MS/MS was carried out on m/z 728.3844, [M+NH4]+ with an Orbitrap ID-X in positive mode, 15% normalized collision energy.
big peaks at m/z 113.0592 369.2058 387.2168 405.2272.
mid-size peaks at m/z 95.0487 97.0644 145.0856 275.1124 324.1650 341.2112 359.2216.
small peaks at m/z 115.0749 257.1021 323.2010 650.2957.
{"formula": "C36H54O14", "precursor_ion": "C36H58NO14+", "fragments": "405.2272 C23H33O6+; 387.2168 C23H31O5+; 369.2058 C23H29O4+; 359.2216 C22H31O4+; 275.1124 C12H19O7+; 145.0856 C7H13O3+; 113.0592 C6H9O2+; 97.0644 C6H9O+", "rdbe": "10", "smiles": "COC1CC(OC2CCC3(C=O)C4CCC5(C)C(C6=CC(=O)OC6)CCC5(O)C4CCC3(O)C2)OC(C)C1OC1OC(CO)C(O)C(O)C1O", "name": "Strophanthin K", "reported_from": "Strophanthus kombe, Adonis tianschanica, Adonis mongolica"}
